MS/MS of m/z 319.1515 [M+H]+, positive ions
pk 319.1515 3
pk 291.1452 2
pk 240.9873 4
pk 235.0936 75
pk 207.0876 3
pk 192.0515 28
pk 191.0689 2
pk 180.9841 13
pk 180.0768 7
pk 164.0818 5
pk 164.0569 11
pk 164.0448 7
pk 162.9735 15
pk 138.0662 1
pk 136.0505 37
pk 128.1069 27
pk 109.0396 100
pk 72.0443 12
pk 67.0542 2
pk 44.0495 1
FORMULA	C14H18N6O3
SMILES	Cn1ncc2c(=O)n(CC(=O)N3CCOCC3C3CC3)nnc21
INSTRUMENT	Orbitrap ID-X
COLLISION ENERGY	NCE 20%
